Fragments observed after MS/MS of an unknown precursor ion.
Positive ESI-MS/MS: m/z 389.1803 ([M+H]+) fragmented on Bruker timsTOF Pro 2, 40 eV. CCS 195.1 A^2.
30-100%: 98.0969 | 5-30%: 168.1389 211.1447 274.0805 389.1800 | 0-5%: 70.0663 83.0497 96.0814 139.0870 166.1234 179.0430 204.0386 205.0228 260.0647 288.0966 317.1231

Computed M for [M+H]+: 389.1803 - 1.0073 = 388.1730
98 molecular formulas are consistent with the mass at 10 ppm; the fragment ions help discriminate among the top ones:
C12H21FN10O4 -0.3 ppm, 100%
C17H23F3N4O3 +2.1 ppm, 100%
C15H20N10O3 +2.7 ppm, 100%
Candidates C17H23F3N4O3 and C15H20N10O3 explain the spectrum equally; C17H23F3N4O3 is correct (+2.1 ppm, RDBE 7).
Fragment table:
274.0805 C11H11F3N3O2+, loss of C6H13NO
260.0647 C10H9F3N3O2+, loss of C7H15NO
179.0430 C6H6F3N2O+, loss of C11H18N2O2
168.1389 C10H18NO+, loss of C7H6F3N3O2
98.0969 C6H12N+, loss of C11H12F3N3O3
Here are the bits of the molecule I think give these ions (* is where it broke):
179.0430 *c1ccc(OCC(F)(F)F)nn1
168.1389 *C1CCN(CC2CCOC2)CC1
98.0969 *CN1CCC(*)CC1
In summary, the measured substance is O=C(NC1CCN(CC2CCOC2)CC1)c1ccc(OCC(F)(F)F)nn1, of composition C17H23F3N4O3.
